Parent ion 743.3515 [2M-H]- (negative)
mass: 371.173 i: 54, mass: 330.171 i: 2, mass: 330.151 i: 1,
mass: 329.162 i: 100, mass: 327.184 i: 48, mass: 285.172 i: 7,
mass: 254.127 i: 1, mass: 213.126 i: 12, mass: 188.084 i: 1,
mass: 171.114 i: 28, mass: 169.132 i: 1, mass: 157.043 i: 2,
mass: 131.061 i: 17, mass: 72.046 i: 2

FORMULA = C19H24N4O4
RDBE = 10
GROUPS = carboxylic acid; amide; pyridine; imidazole
SMILES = CC(=O)N(CC(=O)O)C1CCCN(C(=O)Cc2cn3ccccc3n2)CC1
INSTRUMENT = Bruker timsTOF Pro 2
COLLISION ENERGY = 60 eV
CCS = 257.3
